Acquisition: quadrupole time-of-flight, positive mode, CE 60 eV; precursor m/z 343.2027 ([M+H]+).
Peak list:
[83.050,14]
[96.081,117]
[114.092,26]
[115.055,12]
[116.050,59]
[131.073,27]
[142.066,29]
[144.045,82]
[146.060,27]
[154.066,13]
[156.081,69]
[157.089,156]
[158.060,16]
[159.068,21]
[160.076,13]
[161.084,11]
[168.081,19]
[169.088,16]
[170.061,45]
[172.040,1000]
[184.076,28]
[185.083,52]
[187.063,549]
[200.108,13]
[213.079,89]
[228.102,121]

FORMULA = C20H26N2O3
NAME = 1-cyclopropyl-N-[(1R,2R)-2-hydroxycyclopentyl]-5-methoxy-N,2-dimethyl-1H-indole-3-carboxamide
SMILES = COc1ccc2c(c1)c(C(=O)N(C)C1CCCC1O)c(C)n2C1CC1
